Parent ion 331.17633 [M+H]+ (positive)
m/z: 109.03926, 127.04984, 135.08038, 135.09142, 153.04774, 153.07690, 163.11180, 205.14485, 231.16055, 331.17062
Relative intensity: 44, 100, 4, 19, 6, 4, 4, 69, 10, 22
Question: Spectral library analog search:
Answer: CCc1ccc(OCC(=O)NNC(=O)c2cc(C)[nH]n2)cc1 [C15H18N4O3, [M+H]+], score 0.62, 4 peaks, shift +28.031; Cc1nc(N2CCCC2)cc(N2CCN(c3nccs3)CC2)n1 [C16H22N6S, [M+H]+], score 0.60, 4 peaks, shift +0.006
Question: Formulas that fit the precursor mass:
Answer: C13H27FO8 (+0.2 ppm), C17H22N4O3 (-0.4 ppm), C12H22F4N4O2 (+3.5 ppm), C14H23FN4O4 (-3.9 ppm), C17H25ClF2N2 (+4.9 ppm); 21 CHNOPSFCl formulas within 5 ppm
Question: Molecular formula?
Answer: C17H22N4O3
Question: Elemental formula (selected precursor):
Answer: C17H23N4O3+
Question: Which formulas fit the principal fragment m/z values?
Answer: 163.11180 C11H15O+, 153.07690 C6H9N4O+, 135.09142 C8H11N2+, 135.08038 C9H11O+, 109.03926 C5H5N2O+
Question: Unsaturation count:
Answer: 9
Question: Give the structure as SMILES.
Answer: c1(C)ccc(C(C)C)c(OCC(=O)NNC(=O)c2cc(C)[nH]n2)c1
Question: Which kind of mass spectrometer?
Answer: Orbitrap ID-X
Question: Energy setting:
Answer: NCE 45%
